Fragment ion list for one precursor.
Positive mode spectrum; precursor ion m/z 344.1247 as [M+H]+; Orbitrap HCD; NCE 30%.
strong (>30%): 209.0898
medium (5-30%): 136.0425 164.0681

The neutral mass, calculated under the [M+H]+ assumption, is 344.1247 - 1.0073 = 343.1174 Da.
Of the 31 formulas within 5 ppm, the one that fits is C12H20F3N3O3S (-0.9 ppm, RDBE 3).
Assigned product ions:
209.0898 C8H12F3N2O+, loss of C4H9NO2S
164.0681 C7H9F3N+, loss of C5H12N2O3S
136.0425 C4H10NO2S+, loss of C8H11F3N2O
Cleaved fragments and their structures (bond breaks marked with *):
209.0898 *C(=O)NCC1CCN(CC(F)(F)F)C1
164.0681 *CC1CCN(CC(F)(F)F)C1
136.0425 *N1CCS(=O)(=O)CC1
Candidate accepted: O=C(NCC1CCN(CC(F)(F)F)C1)N1CCS(=O)(=O)CC1, C12H20F3N3O3S.
